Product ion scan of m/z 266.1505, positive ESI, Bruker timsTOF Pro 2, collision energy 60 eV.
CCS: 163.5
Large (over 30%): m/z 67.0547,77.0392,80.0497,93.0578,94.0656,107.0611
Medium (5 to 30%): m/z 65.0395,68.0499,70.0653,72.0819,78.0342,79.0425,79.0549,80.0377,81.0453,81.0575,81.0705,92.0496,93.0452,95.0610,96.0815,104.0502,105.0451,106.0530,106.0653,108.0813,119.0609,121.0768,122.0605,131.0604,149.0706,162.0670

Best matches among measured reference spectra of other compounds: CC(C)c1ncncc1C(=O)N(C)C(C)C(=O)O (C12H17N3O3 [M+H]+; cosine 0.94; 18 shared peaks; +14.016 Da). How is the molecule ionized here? [M+H]+. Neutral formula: C13H19N3O3. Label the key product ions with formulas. 162.0670 C8H8N3O+; 131.0604 C8H7N2+; 121.0768 C7H9N2+; 107.0611 C6H7N2+; 106.0530 C6H6N2+; 81.0575 C5H7N+; 80.0497 C5H6N+; 79.0425 C5H5N+. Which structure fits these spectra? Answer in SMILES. CCCN(CC(=O)O)C(=O)c1cncnc1C(C)C. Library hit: 2-{1-[4-(propan-2-yl)pyrimidin-5-yl]-N-propylformamido}acetic acid.
